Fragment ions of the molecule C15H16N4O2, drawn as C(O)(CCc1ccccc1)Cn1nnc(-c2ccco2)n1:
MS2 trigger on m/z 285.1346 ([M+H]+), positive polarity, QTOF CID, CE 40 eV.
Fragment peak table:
intense (over 30%) at m/z 91.0549 [C7H7+] 94.0294 131.0862 [C10H11+] 137.0463 [C5H5N4O+].
moderate (5 to 30%) at m/z 82.0297 95.0138 116.0628 [C9H8+] 129.0707 [C10H9+].
faint (up to 5%) at m/z 103.0549 [C8H7+] 105.0705 [C8H9+] 115.0548 [C9H7+] 128.0626.
CCS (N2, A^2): 164.6
